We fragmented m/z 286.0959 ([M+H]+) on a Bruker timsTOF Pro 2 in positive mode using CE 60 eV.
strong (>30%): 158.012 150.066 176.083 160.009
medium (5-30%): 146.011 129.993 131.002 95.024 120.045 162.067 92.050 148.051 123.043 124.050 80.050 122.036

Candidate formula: C12H16ClN3O3. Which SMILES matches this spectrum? CCOC(=O)C1CCCN(c2cn[nH]c(=O)c2Cl)C1.
